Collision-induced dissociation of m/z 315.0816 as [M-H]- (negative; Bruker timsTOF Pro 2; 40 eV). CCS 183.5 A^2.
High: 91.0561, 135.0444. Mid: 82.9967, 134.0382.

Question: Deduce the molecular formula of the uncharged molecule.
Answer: C16H16N2O3S
Question: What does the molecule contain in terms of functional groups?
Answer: carboxylic acid; lactam; tertiary amine; benzene ring; piperazine; thiophene
Question: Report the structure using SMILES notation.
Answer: O=C(O)c1cccc(CN2CCNC(=O)C2c2cccs2)c1
Question: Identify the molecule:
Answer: 3-{[3-oxo-2-(thiophen-2-yl)piperazin-1-yl]methyl}benzoic acid
